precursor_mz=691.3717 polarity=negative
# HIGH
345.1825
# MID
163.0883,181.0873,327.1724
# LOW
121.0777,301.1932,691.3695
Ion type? [2M-H]-
Provide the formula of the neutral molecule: C19H26N2O4
Identify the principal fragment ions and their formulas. 345.1825 C19H25N2O4-, 327.1724 C19H23N2O3-, 301.1932 C18H25N2O2-, 181.0873 C10H13O3-, 163.0883 C9H11N2O-
Functional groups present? carboxylic acid; amide; benzene ring
Enter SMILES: c1cc(NC(=O)CC2(C(=O)O)CCCCCC2)cc(NC(C)=O)c1C
Which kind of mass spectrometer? Bruker timsTOF Pro 2
Collision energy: 20/40/60 eV combined
Collision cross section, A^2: 252.5
